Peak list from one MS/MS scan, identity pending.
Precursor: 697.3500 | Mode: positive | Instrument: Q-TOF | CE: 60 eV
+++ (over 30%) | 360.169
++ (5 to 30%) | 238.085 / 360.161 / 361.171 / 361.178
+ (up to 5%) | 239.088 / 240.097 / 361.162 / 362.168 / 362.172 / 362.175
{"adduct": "[2M+Na]+", "precursor_ion": "C40H46N6NaO4+", "fragments": "360.169 C20H23N3NaO2+, 238.085 C13H13NNaO2+", "formula": "C20H23N3O2", "rdbe": "11", "groups": "amide; benzene ring; pyridine; piperidine", "smiles": "N(C)(Cc1ccccn1)C(=O)C1CCCCN1C(=O)c1ccccc1"}
